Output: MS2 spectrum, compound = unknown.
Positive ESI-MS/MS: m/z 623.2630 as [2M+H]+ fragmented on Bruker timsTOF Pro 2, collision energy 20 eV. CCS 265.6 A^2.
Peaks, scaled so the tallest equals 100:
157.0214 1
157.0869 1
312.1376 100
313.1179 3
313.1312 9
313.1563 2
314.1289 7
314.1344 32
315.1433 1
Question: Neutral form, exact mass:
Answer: 311.1288
Question: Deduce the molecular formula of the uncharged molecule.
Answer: C16H22ClNO3
Question: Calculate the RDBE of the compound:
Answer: 6
Question: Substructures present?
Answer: amide; alcohol; benzene ring; aryl chloride
Question: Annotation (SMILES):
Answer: C1CC(CO)CCC1NC(=O)COc1cccc(Cl)c1C
